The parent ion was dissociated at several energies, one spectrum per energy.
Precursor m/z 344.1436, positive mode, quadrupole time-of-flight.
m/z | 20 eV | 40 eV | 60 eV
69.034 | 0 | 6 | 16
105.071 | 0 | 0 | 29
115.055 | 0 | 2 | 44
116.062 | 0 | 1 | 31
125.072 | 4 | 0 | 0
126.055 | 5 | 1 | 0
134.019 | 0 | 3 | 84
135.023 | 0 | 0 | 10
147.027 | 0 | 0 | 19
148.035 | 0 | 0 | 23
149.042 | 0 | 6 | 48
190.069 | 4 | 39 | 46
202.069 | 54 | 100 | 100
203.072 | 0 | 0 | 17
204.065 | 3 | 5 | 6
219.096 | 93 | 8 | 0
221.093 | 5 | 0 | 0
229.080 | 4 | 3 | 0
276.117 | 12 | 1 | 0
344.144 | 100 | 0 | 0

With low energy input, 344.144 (C18H22N3O2S+) is the prominent product ion; with high energy input, 202.069 (C12H12NS+) is.
ADDUCT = [M+H]+
FRAGMENTS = 276.117 C14H18N3OS+; 219.096 C12H15N2S+; 202.069 C12H12NS+; 190.069 C11H12NS+; 69.034 C4H5O+
FORMULA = C18H21N3O2S
SMILES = Cc1sc(CCNC(=O)CNC(=O)C2CC2)nc1-c1ccccc1
NAME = 2-(cyclopropylformamido)-N-[2-(5-methyl-4-phenyl-1,3-thiazol-2-yl)ethyl]acetamide
